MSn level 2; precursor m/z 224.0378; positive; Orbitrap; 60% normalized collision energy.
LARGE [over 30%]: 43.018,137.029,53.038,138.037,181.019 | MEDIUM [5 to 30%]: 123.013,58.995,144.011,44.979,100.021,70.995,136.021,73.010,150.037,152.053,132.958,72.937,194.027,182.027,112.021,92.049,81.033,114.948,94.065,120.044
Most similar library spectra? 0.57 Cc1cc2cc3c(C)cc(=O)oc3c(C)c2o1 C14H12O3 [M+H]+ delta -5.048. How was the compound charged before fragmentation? [M+H]+. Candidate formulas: C10H9NO3S (+0.9 ppm), C10H7ClFN3 (-3.3 ppm), C5H10ClN5OS (+4.8 ppm); 6 CHNOPSFCl formulas within 5 ppm. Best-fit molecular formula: C10H9NO3S. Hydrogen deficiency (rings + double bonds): 7. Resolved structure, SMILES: Cc1ccc(-c2nc(C)c(C(=O)O)s2)o1.
